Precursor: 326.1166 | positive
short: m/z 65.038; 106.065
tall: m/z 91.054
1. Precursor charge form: [M+H]+
2. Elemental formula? C17H16ClN5
3. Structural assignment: N(Cc1ccccc1)c1nc(Cl)nc(NCc2ccccc2)n1
4. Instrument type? Orbitrap ID-X
5. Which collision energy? NCE 60
